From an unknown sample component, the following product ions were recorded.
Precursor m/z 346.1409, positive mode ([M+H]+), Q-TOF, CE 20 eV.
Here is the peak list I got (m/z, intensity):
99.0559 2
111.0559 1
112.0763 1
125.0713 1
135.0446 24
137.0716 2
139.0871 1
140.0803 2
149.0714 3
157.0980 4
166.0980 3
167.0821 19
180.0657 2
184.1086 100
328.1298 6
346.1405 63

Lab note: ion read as [M+H]+, so M = 346.1409 - 1.0073 = 345.1336 Da.
Taking C17H19N3O5 from the 61 candidates at 10 ppm (+3.3 ppm error, RDBE 10).
Product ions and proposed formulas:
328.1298 C17H18N3O4+, loss of water (H2O)
184.1086 C8H14N3O2+, loss of C9H6O3
167.0821 C8H11N2O2+, loss of C9H9NO3
157.0980 C7H13N2O2+, loss of C10H7NO3
135.0446 C8H7O2+, loss of C9H13N3O3; methylenedioxybenzyl or methoxybenzoyl
Substructure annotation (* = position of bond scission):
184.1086 *NC1COCC1Oc1cnn(C)c1
167.0821 *C1COCC1Oc1cnn(C)c1
157.0980 *COCC(*)Oc1cnn(C)c1
135.0446 *Cc1ccc2c(c1)OCO2
Pretty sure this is 2-(1,3-dioxaindan-5-yl)-N-[(3S,4S)-4-[(1-methyl-1H-pyrazol-4-yl)oxy]oxolan-3-yl]acetamide, C17H19N3O5, SMILES Cn1cc(OC2COCC2NC(=O)Cc2ccc3c(c2)OCO3)cn1.
